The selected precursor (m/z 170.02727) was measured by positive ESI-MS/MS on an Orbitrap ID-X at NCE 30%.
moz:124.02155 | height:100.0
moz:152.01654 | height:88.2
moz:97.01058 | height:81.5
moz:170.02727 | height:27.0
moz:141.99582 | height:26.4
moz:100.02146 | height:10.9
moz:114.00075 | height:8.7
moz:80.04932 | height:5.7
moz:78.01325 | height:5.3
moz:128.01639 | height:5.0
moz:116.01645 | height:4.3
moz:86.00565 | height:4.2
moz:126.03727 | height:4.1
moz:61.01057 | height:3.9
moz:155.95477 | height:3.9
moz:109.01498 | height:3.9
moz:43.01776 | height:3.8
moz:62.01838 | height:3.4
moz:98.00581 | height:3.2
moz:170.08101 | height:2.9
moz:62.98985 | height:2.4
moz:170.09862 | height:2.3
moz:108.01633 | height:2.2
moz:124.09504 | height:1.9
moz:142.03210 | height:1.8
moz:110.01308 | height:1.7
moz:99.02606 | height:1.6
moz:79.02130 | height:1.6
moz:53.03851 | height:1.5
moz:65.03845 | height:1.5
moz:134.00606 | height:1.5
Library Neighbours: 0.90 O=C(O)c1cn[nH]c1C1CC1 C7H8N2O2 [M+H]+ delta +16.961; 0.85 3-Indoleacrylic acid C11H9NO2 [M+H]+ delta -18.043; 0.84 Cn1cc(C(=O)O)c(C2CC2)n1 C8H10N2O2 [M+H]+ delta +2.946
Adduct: [M+H]+
Formula: C7H7NO2S
Neutral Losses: H2O (water) to 152.01654; C2H4 (ethylene) to 141.99582; CH2O2 (formic acid (or H2O + CO)) to 124.02155
Name: 4-cyclopropyl-1,3-thiazole-5-carboxylic acid
Smiles: O=C(O)c1scnc1C1CC1
